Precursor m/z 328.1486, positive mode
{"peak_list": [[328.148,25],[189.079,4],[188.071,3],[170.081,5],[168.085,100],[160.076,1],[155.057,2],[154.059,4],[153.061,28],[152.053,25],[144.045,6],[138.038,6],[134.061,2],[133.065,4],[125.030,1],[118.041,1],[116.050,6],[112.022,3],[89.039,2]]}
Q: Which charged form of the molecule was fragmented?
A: [M+H]+
Q: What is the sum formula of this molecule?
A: C18H21N3OS
Q: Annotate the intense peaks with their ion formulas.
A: 168.085 C9H14NS+, 153.061 C8H11NS+, 152.053 C8H10NS+, 144.045 C9H6NO+, 138.038 C7H8NS+
Q: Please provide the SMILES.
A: CC(NC(=O)c1cccc(CC#N)c1)c1nc(C(C)(C)C)cs1
Q: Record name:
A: N-[1-(4-tert-butyl-1,3-thiazol-2-yl)ethyl]-3-(cyanomethyl)benzamide
Q: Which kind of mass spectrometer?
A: Bruker timsTOF Pro 2
Q: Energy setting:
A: stepped 20/40/60 eV
Q: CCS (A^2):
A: 183.2
